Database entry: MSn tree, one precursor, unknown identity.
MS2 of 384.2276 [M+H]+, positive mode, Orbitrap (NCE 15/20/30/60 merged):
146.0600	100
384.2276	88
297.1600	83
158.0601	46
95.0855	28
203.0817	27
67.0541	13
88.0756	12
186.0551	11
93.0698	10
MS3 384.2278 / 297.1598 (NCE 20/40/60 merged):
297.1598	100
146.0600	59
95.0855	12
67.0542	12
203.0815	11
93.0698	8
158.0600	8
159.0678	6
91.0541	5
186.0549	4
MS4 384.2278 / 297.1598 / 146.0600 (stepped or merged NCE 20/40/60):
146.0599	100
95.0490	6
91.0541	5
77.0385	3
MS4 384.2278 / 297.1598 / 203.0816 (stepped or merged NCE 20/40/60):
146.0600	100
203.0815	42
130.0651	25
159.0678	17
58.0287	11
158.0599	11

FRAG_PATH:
C22H30N3O3+, minus C4H9NO gives C18H21N2O2+, minus C9H13NO gives C9H8NO+
C22H30N3O3+, minus C4H9NO gives C18H21N2O2+, minus C7H10 gives C11H11N2O2+
Question: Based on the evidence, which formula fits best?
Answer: C22H29N3O3
Question: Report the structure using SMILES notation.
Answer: O=C(Cn1ccc(=O)c2ccccc21)NCC1(N2CCOCC2)CCCCC1
